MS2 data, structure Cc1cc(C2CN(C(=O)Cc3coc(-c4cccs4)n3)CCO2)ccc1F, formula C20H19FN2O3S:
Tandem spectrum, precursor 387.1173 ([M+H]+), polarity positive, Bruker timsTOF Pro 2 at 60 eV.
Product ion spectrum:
{"msms": [[109.0110, 100], [110.9902, 37], [123.0607, 13, "C8H8F+"], [136.0215, 8, "C7H6NS+"], [146.0530, 12, "C10H7F+"], [148.0566, 8, "C9H7FN+"], [149.0691, 8, "C8H9N2O+"], [151.0797, 14]]}
Ion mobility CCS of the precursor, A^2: 196.9
